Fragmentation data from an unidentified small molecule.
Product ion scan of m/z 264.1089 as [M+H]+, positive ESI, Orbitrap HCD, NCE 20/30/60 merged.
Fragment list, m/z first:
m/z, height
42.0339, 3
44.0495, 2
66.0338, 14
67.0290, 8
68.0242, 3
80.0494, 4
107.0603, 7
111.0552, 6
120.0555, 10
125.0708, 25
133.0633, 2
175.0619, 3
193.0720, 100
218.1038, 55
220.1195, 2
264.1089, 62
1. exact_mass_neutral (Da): 263.1018
2. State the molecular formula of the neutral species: C11H13N5O3
3. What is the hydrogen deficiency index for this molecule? 8
4. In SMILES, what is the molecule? Cc1cc(C)n2nc(C(=O)N(C)CC(=O)O)nc2n1
